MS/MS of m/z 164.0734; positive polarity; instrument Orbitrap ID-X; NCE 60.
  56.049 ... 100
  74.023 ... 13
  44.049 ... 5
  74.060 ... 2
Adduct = [M]+
Formula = C6H14NO2S+
Class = Amino acids, peptides, and analogues
Np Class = Amino acids and Peptides > Small peptides
Name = S-Methyl-L-methionine
Smiles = C[S+](C)CCC(N)C(=O)O
Reported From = Arabidopsis thaliana
